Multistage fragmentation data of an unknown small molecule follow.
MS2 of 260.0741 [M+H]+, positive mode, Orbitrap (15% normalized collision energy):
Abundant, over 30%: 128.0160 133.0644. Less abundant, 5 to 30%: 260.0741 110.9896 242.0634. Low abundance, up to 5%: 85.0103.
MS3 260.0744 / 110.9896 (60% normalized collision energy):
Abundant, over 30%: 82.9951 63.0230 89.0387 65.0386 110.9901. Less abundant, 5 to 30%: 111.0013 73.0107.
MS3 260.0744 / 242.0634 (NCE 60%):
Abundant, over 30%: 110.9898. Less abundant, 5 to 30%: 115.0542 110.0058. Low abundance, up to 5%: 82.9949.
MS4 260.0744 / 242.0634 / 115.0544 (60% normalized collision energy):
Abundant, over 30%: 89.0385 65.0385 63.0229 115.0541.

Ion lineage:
C14H14NO2S+, minus C9H11NO gives C5H3OS+
C14H14NO2S+, minus H2O gives C14H12NOS+, minus C5H5NOS gives C9H7+
Q: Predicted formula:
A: C14H13NO2S
Q: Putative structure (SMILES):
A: c1cccc2c1C(NC(=O)c1ccsc1)C(O)C2
